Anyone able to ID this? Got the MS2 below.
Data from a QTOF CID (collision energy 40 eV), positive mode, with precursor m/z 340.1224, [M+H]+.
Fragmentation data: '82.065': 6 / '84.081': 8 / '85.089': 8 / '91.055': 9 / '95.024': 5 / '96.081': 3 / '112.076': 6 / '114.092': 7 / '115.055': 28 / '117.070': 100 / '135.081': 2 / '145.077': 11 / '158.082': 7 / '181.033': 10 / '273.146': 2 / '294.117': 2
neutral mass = 339.1140
precursor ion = C16H22NO5S+
fragments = 181.033 C9H9O2S+; 117.070 C9H9+; 115.055 C9H7+
diagnostic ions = 91.055 = benzyl/tropylium; 84.081 = tetrahydropyridinium (piperidine type)
formula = C16H21NO5S
rdbe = 7
groups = carboxylic acid, alcohol, sulfonamide, benzene ring, piperidine
smiles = O=C(O)C(O)C1CCN(S(=O)(=O)c2ccc3c(c2)CCC3)CC1
